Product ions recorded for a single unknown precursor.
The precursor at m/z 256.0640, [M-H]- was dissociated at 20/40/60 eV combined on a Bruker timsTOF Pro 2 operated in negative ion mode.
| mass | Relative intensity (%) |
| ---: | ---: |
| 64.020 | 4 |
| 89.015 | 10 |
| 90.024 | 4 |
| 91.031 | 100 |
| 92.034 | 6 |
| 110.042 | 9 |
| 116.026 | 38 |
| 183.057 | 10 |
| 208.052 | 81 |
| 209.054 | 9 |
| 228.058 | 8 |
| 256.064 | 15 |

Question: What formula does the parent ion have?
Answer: C12H7FN5O-
Question: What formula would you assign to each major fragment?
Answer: 110.042 C6H5FN-
Question: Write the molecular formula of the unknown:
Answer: C12H8FN5O
Question: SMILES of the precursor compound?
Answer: O=C(Nc1ccccc1F)c1ccc2nnnn2c1
